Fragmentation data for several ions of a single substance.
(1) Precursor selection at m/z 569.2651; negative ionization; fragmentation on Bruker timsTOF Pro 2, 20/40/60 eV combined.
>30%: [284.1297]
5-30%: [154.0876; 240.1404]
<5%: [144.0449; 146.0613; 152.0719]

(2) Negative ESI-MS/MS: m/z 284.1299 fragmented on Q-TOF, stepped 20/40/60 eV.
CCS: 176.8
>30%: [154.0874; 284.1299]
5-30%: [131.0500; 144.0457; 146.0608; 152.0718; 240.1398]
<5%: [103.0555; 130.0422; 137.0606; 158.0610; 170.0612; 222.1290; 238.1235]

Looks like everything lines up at 285.1362 from 569.2651 as [2M-H]-, 285.1372 from 284.1299 as [M-H]- neutral.
- Write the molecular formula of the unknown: C17H19NO3
- Fragment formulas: from the [2M-H]- precursor, 284.1297 C17H18NO3-, 240.1404 C16H18NO-, 154.0876 C8H12NO2-
- Connectivity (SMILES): O=C(O)C1CC12CCN(C(=O)C1Cc3ccccc31)CC2
